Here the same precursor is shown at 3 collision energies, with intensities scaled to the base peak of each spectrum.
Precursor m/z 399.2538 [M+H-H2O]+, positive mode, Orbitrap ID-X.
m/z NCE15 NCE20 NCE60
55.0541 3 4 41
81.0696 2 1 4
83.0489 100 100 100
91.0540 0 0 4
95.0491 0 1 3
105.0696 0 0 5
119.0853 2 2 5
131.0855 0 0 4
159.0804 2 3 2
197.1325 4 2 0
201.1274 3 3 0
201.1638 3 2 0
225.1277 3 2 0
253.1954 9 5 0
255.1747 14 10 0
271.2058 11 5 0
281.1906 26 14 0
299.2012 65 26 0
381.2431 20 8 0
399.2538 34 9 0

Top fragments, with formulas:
381.2431 C25H33O3+; 299.2012 C20H27O2+; 281.1906 C20H25O+; 271.2058 C19H27O+; 255.1747 C18H23O+; 83.0489 C5H7O+; 55.0541 C4H7+
What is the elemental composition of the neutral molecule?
C25H36O5
What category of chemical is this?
Diterpenoids
What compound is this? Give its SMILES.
CC(C)=CCCC1(C)C=CC(OC(=O)C=C(C)C)C(C)(O)C=CC(=O)C(CO)=CC1
Known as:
vibsanin B
The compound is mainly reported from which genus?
Viburnum
